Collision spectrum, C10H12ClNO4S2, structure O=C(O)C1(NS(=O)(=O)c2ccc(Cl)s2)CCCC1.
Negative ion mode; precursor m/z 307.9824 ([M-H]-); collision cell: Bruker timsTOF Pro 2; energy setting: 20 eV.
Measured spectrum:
Major: 195.930 [C4H3ClNO2S2-]	180.919 [C4H2ClO2S2-]	307.983 [C10H11ClNO4S2-]. Moderate: 116.958 [C4H2ClS-]. Minor: 159.953 [C4H2NO2S2-].
